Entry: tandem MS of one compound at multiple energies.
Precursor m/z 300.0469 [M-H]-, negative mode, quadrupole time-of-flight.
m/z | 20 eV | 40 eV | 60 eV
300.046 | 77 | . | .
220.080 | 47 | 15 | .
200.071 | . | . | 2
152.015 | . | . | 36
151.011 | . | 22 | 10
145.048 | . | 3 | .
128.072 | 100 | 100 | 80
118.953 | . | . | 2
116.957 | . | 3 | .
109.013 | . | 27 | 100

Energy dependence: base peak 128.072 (C6H10NO2-) at low CE -> 109.013 (C6H5S-) at high CE.
Question: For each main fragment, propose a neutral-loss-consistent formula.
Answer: 220.080 C12H14NOS-; 151.011 C7H5NOS-; 128.072 C6H10NO2-; 109.013 C6H5S-
Question: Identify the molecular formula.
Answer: C13H16ClNO3S
Question: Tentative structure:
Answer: O=C(O)C1CCCN(C(=O)CCc2cc(Cl)cs2)C1
